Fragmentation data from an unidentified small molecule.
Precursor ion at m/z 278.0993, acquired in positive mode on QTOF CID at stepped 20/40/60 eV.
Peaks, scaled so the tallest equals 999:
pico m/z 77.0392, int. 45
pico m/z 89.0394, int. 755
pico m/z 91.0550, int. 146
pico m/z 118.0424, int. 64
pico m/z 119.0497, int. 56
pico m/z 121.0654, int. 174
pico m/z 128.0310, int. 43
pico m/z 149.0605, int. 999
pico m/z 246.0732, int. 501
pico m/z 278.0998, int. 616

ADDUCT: [M+H]+
FORMULA: C15H13F2NO2
SMILES: COCc1cccc(C(=O)Nc2ccc(F)c(F)c2)c1
NAME: N-(3,4-difluorophenyl)-3-(methoxymethyl)benzamide
